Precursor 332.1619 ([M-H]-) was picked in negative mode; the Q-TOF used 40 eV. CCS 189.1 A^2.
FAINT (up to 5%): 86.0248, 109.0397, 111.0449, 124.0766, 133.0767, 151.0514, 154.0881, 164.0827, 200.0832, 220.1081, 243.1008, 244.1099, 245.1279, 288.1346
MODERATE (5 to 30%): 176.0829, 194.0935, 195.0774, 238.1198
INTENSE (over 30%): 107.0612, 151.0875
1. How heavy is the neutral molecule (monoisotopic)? 333.1689
2. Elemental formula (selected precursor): C17H22N3O4-
3. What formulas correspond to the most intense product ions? 194.0935 C9H12N3O2-, 151.0875 C8H11N2O-, 107.0612 C6H7N2-
4. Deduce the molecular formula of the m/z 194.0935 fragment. C9H12N3O2-
5. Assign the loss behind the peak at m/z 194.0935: C8H10O2
6. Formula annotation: C17H23N3O4
7. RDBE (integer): 8
8. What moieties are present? amide, alcohol, furan, pyrazole
9. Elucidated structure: Cc1ccc(CN(CCO)C(=O)c2n[nH]c3c2CC(C)OC3C)o1
